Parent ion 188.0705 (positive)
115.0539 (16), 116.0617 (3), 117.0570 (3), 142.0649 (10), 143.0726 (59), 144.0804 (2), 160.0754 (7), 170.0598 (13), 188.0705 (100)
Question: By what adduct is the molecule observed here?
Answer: [M+H]+
Question: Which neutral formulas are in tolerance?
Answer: C11H9NO2 (-0.6 ppm), C6H10ClN5 (+4.0 ppm)
Question: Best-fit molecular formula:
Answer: C11H9NO2
Question: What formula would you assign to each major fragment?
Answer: 170.0598 C11H8NO+, 160.0754 C10H10NO+, 143.0726 C10H9N+, 142.0649 C10H8N+
Question: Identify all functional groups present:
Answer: carboxylic acid, benzene ring, pyridine
Question: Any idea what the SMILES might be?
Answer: O=C(O)Cc1cnc2ccccc2c1
Question: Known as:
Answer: 2-(QUINOLIN-3-YL)ACETIC ACID
Question: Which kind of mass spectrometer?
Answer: Orbitrap ID-X
Question: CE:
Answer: NCE 20/30/45/60 merged
